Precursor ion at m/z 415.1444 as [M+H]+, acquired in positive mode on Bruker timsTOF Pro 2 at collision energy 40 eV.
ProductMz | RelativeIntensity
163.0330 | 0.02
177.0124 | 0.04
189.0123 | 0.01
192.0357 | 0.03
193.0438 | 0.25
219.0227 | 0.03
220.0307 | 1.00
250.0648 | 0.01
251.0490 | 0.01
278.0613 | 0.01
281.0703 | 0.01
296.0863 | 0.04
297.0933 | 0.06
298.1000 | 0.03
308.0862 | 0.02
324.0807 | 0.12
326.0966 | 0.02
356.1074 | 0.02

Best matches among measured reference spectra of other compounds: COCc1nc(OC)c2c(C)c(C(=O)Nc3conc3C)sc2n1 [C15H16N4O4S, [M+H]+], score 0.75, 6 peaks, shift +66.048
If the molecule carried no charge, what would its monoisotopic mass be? 414.1362
Possible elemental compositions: C13H28ClN6O3PS (+0.4 ppm), C17H23FN4O5S (-0.5 ppm), C20H28ClFN2S2 (+1.2 ppm), C20H22N4O4S (+2.3 ppm); 188 CHNOPSFCl formulas within 10 ppm
Molecular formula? C20H22N4O4S
Report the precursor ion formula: C20H23N4O4S+
Peak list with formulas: 324.0807 C17H14N3O2S+; 298.1000 C16H16N3OS+; 296.0863 C16H14N3OS+; 193.0438 C9H9N2OS+; 177.0124 C8H5N2OS+
Structural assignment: CNC(=O)C(NC(=O)c1sc2nc(COC)nc(OC)c2c1C)c1ccccc1
